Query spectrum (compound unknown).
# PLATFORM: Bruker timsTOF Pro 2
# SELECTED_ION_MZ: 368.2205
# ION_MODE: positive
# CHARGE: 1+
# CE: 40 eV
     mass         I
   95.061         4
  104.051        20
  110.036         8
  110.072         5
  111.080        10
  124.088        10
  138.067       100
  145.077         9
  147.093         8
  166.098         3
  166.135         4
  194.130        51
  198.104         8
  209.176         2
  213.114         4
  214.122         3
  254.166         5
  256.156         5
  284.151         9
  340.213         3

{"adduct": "[M+H]+", "formula": "C19H25N7O", "smiles": "CCc1c(NC(=O)C(C)n2nnc(-c3ccccc3)n2)cnn1CC(C)C", "name": "N-[5-ethyl-1-(2-methylpropyl)-1H-pyrazol-4-yl]-2-(5-phenyl-2H-1,2,3,4-tetrazol-2-yl)propanamide"}
